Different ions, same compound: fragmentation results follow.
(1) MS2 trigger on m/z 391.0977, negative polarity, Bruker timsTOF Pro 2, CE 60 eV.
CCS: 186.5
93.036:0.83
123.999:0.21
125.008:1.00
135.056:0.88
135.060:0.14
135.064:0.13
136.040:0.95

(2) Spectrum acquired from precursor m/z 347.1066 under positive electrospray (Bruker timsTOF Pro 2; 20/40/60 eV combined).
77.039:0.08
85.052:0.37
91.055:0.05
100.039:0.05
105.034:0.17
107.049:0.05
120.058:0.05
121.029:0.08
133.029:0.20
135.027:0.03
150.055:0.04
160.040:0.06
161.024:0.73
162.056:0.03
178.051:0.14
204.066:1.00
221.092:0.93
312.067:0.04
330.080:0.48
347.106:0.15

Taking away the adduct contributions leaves 346.0995 from 391.0977 as [M+HCOO]-; 346.0993 from 347.1066 as [M+H]+.
{"formula": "C17H18N2O4S", "fragments": "from the [M+H]+ precursor, 330.080 C17H16NO4S+; 221.092 C11H13N2O3+; 204.066 C11H10NO3+; 161.024 C9H5O3+; 85.052 C4H7NO+", "smiles": "NC(=O)c1cccc(OCC(=O)NCCS(=O)c2ccccc2)c1"}
